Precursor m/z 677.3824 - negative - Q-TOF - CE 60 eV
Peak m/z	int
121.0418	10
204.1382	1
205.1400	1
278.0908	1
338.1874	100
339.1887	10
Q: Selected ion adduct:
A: [2M-H]-
Q: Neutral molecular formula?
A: C20H25N3O2
Q: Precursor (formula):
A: C40H49N6O4-
Q: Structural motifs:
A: amide, benzene ring, pyrimidine
Q: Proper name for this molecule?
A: 6-{3-[4-(2-methylpropyl)phenyl]propanoyl}-3H,4H,5H,6H,7H,8H-pyrido[4,3-d]pyrimidin-4-one
Q: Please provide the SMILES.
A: CC(C)Cc1ccc(CCC(=O)N2CCc3nc[nH]c(=O)c3C2)cc1
